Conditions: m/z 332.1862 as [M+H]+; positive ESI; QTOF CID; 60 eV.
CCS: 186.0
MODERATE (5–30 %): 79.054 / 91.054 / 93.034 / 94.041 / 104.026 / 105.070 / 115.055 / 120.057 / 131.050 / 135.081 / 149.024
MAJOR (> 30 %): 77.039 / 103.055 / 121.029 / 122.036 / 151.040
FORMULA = C19H25NO4
SMILES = C=CCOc1ccc(C(=O)N2CCOC(C3CCC3)C2)cc1OC
